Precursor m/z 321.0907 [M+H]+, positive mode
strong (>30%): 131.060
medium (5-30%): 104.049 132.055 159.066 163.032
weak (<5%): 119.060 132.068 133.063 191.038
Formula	C16H12N6S
Fragments	191.038 C8H7N4S+, 163.032 C8H7N2S+, 159.066 C8H7N4+, 131.060 C8H7N2+
Smiles	c1ccc2[nH]c(CSc3n[nH]c4nc5ccccc5n34)nc2c1
Instrument	Orbitrap ID-X
Collision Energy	NCE 60%
